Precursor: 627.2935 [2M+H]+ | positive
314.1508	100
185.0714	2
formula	C17H19N3O3
precursor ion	C34H39N6O6+
fragments	314.1508 C17H20N3O3+
groups	carboxylic acid; amide; benzene ring; pyrrolidine; pyrazole
smiles	O=C(c1ccc(-n2ccc(C)n2)cc1)N1CCCC1CC(=O)O
instrument	Bruker timsTOF Pro 2
collision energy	20 eV
ccs	242.3
